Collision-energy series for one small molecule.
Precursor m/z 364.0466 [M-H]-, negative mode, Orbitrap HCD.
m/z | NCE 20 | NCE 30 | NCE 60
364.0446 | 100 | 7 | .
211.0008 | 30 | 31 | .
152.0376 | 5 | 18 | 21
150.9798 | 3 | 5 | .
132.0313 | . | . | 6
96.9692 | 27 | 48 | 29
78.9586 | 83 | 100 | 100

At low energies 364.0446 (C10H12FN5O7P-) dominates the spectrum; 78.9586 (O3P-) does so at high energies.
Question: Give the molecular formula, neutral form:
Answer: C10H13FN5O7P
Question: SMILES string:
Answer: Fc1nc(N)c2ncn(C3OC(COP(=O)(O)O)C(O)C3O)c2n1
Question: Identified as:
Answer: fludarabine phosphate
